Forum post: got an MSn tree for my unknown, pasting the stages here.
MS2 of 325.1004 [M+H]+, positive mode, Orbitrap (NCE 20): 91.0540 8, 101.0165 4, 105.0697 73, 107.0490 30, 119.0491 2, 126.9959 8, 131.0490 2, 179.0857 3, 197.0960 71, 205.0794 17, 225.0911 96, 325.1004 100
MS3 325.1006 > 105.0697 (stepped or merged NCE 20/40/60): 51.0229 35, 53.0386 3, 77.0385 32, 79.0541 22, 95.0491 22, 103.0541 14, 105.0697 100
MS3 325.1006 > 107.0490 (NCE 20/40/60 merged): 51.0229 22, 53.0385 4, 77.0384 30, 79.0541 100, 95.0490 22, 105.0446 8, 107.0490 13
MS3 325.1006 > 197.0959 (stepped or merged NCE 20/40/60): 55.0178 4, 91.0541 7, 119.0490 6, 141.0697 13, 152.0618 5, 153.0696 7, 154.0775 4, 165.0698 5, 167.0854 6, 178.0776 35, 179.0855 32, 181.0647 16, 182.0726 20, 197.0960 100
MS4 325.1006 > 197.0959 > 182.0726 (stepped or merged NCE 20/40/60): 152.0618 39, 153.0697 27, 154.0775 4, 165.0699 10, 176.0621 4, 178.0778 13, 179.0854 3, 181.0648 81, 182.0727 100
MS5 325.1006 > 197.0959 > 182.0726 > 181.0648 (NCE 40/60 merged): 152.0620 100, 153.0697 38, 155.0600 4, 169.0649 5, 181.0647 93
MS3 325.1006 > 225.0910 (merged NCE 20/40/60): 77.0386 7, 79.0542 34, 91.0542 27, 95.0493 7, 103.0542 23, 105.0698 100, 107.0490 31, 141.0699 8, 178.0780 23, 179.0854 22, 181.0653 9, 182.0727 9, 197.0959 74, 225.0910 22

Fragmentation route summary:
C18H17N2O2S+ -(C10H8N2O2S)-> C8H9+
C18H17N2O2S+ -(C11H10N2OS)-> C7H7O+
C18H17N2O2S+ -(C4H4N2OS)-> C14H13O+ -(CH3)-> C13H10O+ -(H)-> C13H9O+
C18H17N2O2S+ -(C3H4N2S)-> C15H13O2+
Formula: C18H16N2O2S
Smiles: O=C(Nc1nccs1)c1ccccc1OCCc1ccccc1
